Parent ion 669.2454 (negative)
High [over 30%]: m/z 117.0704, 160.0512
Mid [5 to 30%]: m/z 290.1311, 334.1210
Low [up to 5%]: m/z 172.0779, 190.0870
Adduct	[2M-H]-
Formula	C19H17N3O3
Name	(3S,4R)-4-phenyl-1-{pyrazolo[1,5-a]pyridine-3-carbonyl}pyrrolidine-3-carboxylic acid
Smiles	O=C(O)C1CN(C(=O)c2cnn3ccccc23)CC1c1ccccc1
Instrument	Bruker timsTOF Pro 2
Collision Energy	60 eV
Ccs	251.0
